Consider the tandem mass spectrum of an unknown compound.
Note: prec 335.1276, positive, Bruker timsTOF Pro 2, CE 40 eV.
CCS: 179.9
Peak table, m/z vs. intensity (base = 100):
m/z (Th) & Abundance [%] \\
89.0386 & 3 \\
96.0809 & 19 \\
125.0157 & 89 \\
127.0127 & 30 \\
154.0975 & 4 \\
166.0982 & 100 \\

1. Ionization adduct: [M+H]+
2. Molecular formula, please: C16H19ClN4O2
3. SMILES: O=C(Cn1nc2n(c1=O)CCCCC2)NCc1ccccc1Cl
